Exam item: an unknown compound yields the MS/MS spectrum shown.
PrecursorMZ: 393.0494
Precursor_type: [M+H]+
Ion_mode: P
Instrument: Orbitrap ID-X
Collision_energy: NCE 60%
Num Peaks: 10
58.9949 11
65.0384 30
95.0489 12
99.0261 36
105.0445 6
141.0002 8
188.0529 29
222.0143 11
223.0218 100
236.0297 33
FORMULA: C18H17ClN2O2S2
GROUPS: sulfonamide, benzene ring, thiazole, aryl chloride
SMILES: Cc1nc(-c2ccc(Cl)cc2)sc1CCNS(=O)(=O)c1ccccc1
